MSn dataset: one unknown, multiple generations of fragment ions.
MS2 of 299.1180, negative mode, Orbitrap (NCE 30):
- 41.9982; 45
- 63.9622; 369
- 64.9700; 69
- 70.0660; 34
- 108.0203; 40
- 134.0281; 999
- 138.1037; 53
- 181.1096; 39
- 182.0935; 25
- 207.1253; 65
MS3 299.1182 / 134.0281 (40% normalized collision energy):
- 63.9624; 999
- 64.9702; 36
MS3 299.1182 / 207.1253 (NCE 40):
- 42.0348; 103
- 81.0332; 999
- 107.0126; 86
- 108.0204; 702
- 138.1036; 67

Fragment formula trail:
C12H19N4O3S-, minus C8H11N3O gives C4H8NO2S-
C12H19N4O3S-, minus C2H4O2S gives C10H15N4O-
Ion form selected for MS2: [M-H]-. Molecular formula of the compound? C12H20N4O3S. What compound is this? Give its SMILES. CC(C)(C)n1cc(NC(=O)N2CCS(=O)(=O)CC2)cn1.
